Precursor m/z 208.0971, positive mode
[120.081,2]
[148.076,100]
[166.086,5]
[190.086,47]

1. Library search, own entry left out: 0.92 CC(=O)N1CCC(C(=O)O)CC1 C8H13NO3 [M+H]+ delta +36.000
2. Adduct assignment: [M+H]+
3. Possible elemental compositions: C11H13NO3 (+1.4 ppm), C9H15F2NS (+2.4 ppm), C8H14FNO4 (-4.2 ppm)
4. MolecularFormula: C11H13NO3
5. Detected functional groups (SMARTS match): carboxylic acid, amide, benzene ring
6. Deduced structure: Cc1cc(C)cc(C(=O)O)c1NC(C)=O
7. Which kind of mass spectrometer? Orbitrap ID-X
8. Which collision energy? 20% (normalized)
